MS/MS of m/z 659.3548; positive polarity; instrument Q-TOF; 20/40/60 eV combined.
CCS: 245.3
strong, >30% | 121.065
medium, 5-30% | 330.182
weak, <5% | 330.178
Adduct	[2M+H]+
Formula	C18H23N3O3
Smiles	COc1ccc(COCC(=O)N2CCCC(c3ccn[nH]3)C2)cc1
